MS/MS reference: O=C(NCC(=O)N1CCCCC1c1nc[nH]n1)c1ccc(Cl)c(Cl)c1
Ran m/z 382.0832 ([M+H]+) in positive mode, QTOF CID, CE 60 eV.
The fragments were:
    172.957;100
    84.081;49
    144.961;36
    70.040;7
    108.984;4
    136.087;4
    153.114;3
Ion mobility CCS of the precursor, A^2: 190.0
